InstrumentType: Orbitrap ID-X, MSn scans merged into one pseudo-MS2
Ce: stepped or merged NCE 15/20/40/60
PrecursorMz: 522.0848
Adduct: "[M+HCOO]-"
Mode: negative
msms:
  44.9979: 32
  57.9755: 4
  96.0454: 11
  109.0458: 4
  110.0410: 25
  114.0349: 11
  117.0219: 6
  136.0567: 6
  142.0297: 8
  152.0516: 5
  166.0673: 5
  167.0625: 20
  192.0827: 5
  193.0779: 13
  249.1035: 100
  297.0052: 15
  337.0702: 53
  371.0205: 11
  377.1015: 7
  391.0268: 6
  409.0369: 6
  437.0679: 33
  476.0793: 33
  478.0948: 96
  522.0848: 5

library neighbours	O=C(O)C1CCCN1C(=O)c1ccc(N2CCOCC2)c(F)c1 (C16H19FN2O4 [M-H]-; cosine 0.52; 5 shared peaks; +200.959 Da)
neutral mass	477.0883
candidate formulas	C22H16F4N3O3P (+0.1 ppm), C23H16ClF4N3O2 (-0.3 ppm), C20H17ClFN5O6 (+3.1 ppm), C21H15F4N5O2S (-3.5 ppm), C16H30Cl2N3O3PS2 (+4.8 ppm); 203 CHNOPSFCl formulas within 5 ppm
formula	C21H15F4N5O2S
fragments	478.0948 C21H16F4N5O2S-; 476.0793 C21H14F4N5O2S-; 193.0779 C10H10FN2O-; 167.0625 C8H8FN2O-; 136.0567 C8H7FN-; 114.0349 C8H4N-; 110.0410 C6H5FN-; 96.0454 C5H6NO-
smiles	CNC(=O)c1ccc(N2C(=S)N(c3cnc(C#N)c(C(F)(F)F)c3)C(=O)C23CCC3)cc1F
name	apalutamide
